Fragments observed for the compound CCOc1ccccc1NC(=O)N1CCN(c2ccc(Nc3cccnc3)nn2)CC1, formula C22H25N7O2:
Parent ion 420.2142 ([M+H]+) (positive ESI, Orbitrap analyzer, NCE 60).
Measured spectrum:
x <- c(283.130, 257.151, 255.099, 240.124, 214.109, 212.093, 171.066, 70.065)
int <- c(19, 24, 33, 23, 100, 20, 9, 9)
